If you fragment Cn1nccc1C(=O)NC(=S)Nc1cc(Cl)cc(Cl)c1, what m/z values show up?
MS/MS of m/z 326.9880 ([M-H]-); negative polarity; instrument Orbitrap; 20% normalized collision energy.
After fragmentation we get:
41.9982(11%) [CNO-]; 57.9753(4%) [CNS-]; 124.0514(100%) [C5H6N3O-]; 268.0050(13%)
